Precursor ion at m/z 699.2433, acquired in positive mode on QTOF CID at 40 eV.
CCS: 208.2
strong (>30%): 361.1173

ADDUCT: [2M+Na]+
NEUTRAL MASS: 338.1267
FORMULA: C19H18N2O4
